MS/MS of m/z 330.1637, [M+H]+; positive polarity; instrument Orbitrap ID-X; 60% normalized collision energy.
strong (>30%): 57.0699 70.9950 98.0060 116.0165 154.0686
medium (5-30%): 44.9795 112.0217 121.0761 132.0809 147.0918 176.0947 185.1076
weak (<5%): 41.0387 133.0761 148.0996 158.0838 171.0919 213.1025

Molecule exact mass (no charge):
329.1562
Which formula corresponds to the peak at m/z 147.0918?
C9H11N2+
Going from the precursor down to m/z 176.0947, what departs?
C8H12NS
Diagnostic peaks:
57.0699 = butyl cation
Which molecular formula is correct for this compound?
C18H23N3OS
Hydrogen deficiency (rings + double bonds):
9
Which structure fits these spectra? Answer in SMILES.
CC(C)(C)c1nc(CNc2ccc3c(c2)CCCC(=O)N3)cs1
